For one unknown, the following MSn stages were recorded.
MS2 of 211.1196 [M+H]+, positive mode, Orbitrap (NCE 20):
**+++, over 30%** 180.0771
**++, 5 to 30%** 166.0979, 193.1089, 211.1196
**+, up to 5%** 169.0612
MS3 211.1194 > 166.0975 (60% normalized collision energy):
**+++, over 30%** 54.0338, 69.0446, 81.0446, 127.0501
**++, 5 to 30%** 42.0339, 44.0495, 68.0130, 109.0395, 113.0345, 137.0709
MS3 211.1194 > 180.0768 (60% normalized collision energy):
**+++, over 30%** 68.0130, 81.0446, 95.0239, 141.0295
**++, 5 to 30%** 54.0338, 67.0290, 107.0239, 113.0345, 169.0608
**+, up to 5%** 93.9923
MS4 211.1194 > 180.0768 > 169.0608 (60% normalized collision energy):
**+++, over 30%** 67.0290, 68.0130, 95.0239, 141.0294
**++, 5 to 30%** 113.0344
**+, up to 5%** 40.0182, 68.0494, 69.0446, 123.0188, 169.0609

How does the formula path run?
C9H15N4O2+ -(CH3NO)-> C8H12N3O+
C9H15N4O2+ -(CH5N)-> C8H10N3O2+
1. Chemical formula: C9H14N4O2
2. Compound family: Carboxylic acids and derivatives / Carboxylic acid derivatives
3. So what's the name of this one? Etimizol
4. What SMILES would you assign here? CCn1cnc(C(=O)NC)c1C(=O)NC
